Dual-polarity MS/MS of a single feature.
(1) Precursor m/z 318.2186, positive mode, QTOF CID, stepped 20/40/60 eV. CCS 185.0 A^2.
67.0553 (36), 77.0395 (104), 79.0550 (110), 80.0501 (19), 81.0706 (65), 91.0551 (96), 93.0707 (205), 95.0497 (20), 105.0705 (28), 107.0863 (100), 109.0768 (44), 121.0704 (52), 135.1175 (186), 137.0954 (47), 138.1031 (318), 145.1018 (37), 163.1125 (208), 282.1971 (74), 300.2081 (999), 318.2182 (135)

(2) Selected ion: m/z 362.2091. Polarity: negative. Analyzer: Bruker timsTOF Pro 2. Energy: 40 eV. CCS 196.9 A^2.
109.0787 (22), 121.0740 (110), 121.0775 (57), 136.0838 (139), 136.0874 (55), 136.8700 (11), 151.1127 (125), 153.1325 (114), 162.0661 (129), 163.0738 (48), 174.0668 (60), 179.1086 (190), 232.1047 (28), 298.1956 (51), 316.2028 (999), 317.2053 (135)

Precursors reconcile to 317.2113 from 318.2186 as [M+H]+, 317.2109 from 362.2091 as [M+HCOO]-.
- Molecular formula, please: C18H27N3O2
- Label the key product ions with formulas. from the [M+H]+ precursor, 300.2081 C18H26N3O+, 163.1125 C11H15O+, 138.1031 C7H12N3+, 135.1175 C10H15+, 93.0707 C7H9+
- Resolved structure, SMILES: Cc1cc(CNC(=O)C2CC(O)(C3CCCCC3)C2)nc(C)n1
